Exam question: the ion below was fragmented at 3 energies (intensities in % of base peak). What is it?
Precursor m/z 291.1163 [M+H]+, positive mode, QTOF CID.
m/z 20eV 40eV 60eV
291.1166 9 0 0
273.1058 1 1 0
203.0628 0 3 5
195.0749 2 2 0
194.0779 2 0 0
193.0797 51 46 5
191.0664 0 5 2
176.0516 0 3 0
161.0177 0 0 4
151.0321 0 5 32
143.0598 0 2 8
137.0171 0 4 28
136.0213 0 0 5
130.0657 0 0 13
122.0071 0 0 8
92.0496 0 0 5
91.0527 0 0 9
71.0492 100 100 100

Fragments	193.0797 C10H13N2S+, 151.0321 C7H7N2S+, 137.0171 C6H5N2S+, 71.0492 C4H7O+
Formula	C15H18N2O2S
Smiles	CC1CCc2c(sc(NC(=O)C3CCCO3)c2C#N)C1
